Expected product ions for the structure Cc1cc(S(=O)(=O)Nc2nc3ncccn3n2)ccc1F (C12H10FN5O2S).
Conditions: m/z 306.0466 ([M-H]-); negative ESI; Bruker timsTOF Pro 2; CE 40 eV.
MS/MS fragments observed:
109.0455 = 84% C7H6F- / 125.0409 = 4% / 134.0467 = 7% C5H4N5- / 173.0075 = 100% C7H6FO2S- / 213.0134 = 24% / 306.0461 = 13% C12H9FN5O2S-
